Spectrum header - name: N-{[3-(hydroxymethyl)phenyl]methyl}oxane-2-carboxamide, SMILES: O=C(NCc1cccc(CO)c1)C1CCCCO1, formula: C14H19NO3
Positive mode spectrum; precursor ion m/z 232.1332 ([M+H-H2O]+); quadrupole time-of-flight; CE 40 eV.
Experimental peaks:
67.0542 / 6%
77.0387 / 24%
79.0545 / 21%
85.0647 / 23%
91.0546 / 9%
103.0545 / 23%
105.0701 / 100%
120.0807 / 13%
128.0627 / 6%
131.0852 / 5%
143.0852 / 10%
160.0770 / 5%
